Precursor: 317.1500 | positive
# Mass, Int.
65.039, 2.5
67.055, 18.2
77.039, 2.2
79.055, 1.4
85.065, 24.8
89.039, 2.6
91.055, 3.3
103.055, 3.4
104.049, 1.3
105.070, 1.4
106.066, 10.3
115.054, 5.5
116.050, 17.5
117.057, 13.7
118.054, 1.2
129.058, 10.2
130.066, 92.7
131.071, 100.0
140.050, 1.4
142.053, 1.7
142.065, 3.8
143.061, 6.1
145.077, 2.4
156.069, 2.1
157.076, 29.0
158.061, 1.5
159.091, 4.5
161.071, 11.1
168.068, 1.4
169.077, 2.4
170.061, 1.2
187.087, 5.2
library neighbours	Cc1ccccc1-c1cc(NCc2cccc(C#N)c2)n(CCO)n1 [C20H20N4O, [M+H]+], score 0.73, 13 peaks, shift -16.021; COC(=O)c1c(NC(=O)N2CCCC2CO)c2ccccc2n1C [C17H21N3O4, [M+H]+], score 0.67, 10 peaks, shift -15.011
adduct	[M+H]+
neutral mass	316.1423
formula	C17H20N2O4
precursor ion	C17H21N2O4+
fragments	157.076 C10H9N2+, 131.071 C6H11O3+, 130.066 C9H8N+, 85.065 C5H9O+, 67.055 C5H7+
smiles	CC(OCC1CCCO1)C(=O)Nc1ccccc1-c1ncco1
instrument	Bruker timsTOF Pro 2
collision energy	60 eV
ccs	171.4
